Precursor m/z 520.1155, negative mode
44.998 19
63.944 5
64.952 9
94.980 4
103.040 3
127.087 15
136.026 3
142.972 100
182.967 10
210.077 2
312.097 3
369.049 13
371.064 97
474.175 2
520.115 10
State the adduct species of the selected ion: [M+HCOO]-. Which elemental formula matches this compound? C20H30ClN3O2S3. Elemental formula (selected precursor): C21H31ClN3O4S3-. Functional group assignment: amide; tertiary amine; thioether; benzene ring; piperidine; aryl chloride. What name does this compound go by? 6H05. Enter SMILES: CN(C)CCSSCCNC(=O)C1CCN(C(=O)CSc2ccc(Cl)cc2)CC1. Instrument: Orbitrap ID-X. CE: NCE 15/20/60 merged.
